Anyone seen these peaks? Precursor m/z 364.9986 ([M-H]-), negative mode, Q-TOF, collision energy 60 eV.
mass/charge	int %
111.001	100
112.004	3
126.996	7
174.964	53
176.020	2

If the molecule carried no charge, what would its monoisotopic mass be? 366.0053. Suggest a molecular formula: C13H10ClF3N2O3S. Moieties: methoxy; sulfonamide; benzene ring; pyridine; trifluoromethyl; aryl chloride. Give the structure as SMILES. COc1ccc(NS(=O)(=O)c2ccc(Cl)cc2)c(C(F)(F)F)n1. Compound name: 4-chloro-N-[6-methoxy-2-(trifluoromethyl)pyridin-3-yl]benzene-1-sulfonamide.
